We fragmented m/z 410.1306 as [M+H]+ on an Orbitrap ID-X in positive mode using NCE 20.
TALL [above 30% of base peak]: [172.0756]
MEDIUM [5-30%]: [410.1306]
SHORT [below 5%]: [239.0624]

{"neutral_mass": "409.1238", "formula": "C22H17F2N3O3", "rdbe": "15", "smiles": "c1(-c2ccccc2)nc(Cn2c(=O)n(C3CC3)c(=O)c3cc(F)c(F)cc32)c(C)o1"}
